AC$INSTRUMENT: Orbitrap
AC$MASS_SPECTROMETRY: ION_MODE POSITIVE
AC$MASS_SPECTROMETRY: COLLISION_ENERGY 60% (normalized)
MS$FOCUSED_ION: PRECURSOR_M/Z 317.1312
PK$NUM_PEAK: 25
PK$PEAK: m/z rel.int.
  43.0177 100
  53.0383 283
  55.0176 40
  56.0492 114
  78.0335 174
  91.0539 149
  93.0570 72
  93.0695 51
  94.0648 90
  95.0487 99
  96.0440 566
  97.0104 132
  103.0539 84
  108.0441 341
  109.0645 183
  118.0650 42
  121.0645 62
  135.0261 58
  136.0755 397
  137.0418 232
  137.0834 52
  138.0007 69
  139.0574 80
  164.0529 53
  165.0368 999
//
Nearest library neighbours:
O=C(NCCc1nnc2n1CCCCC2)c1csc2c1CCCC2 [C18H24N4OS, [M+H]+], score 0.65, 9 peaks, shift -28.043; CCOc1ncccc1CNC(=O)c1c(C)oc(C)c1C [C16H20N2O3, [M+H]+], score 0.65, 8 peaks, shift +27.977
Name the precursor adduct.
[M+H]+
Candidate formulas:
C14H24ClF3S (0.0 ppm), C17H20N2O2S (-2.0 ppm), C12H23F3N2S2 (-4.9 ppm); 26 CHNOPSFCl formulas within 5 ppm
Suggest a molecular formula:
C17H20N2O2S
Annotated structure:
CCC(=NNC(=O)c1csc2c1CCCC2)c1ccc(C)o1
